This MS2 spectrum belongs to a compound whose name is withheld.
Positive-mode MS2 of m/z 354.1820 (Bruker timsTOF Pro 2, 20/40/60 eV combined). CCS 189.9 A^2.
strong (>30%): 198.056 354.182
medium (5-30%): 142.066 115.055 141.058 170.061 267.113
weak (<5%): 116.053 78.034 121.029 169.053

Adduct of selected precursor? [M+H]+
Composition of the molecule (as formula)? C20H23N3O3
Structure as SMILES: O=C(c1ccc(Oc2cccnc2)cc1)N1CCC(N2CCOCC2)C1
